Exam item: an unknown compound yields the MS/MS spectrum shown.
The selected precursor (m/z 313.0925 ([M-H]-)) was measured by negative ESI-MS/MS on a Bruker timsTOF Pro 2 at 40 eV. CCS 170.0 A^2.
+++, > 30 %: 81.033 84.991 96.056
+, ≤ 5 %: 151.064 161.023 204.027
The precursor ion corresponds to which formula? C13H12F3N4O2-. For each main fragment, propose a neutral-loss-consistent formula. 204.027 C8H5F3NO2-; 96.056 C4H6N3-; 84.991 CF3O-. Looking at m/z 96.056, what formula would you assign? C4H6N3-. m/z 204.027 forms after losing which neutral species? C5H7N3. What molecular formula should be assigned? C13H13F3N4O2. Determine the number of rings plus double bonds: 8. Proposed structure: Cn1cnnc1CCNC(=O)c1ccc(OC(F)(F)F)cc1.
